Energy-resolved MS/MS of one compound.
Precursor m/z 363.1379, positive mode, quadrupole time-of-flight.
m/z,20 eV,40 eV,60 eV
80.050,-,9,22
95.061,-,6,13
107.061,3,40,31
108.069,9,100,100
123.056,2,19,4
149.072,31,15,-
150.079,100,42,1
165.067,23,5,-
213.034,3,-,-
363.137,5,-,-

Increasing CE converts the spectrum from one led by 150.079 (C8H10N2O+) to one led by 108.069 (C6H8N2+).
Fragmented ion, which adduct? [M+H]+
What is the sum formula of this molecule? C18H22N2O4S
Inferred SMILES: COc1ccc(C(C)C)cc1S(=O)(=O)Nc1ccc(NC(C)=O)cc1
Can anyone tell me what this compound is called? N-{4-[2-methoxy-5-(propan-2-yl)benzenesulfonamido]phenyl}acetamide
